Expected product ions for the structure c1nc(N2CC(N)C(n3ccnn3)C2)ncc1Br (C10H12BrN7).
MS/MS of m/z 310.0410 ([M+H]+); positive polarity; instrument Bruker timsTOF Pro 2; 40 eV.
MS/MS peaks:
68.050	9	C4H6N+
118.053	15
134.071	7	C7H8N3+
144.056	7	C8H6N3+
145.064	16	C8H7N3+
146.071	14	C8H8N3+
156.940	14	C4H2BrN2+
173.966	27	C4H5BrN3+
185.966	19	C5H5BrN3+
196.971	13	C7H6BrN2+
197.967	11	C6H5BrN3+
199.982	8	C6H7BrN3+
211.982	14	C7H7BrN3+
213.998	9	C7H9BrN3+
223.982	100	C8H7BrN3+
